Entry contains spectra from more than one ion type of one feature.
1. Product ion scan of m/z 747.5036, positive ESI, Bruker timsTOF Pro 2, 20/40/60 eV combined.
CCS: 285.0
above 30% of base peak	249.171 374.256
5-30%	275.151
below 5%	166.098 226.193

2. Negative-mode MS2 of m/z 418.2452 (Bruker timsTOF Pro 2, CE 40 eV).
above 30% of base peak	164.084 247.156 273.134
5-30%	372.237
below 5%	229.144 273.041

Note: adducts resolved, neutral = 373.2482 from 747.5036 as [2M+H]+, 373.2470 from 418.2452 as [M+HCOO]-.
What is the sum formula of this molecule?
C20H31N5O2
Top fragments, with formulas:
from the [2M+H]+ precursor, 374.256 C20H32N5O2+; 275.151 C14H19N4O2+; 249.171 C13H21N4O+; 226.193 C12H24N3O+
Identify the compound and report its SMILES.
O=C(NC1CCCCC1)NC1CCN(C(=O)C2CCc3cn[nH]c3C2)CC1
